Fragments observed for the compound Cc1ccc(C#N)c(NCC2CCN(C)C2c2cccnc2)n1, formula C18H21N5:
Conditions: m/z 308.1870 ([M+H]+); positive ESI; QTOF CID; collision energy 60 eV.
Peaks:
<peaks>
mz:80.0495 int:416,
mz:81.0568 int:180,
mz:90.0341 int:351,
mz:92.0500 int:444,
mz:96.0812 int:1000,
mz:117.0452 int:528,
mz:117.0578 int:276,
mz:118.0652 int:270,
mz:119.0619 int:472,
mz:120.0811 int:627,
mz:130.0652 int:241,
mz:146.0716 int:557
</peaks>
Ion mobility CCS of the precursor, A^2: 175.1
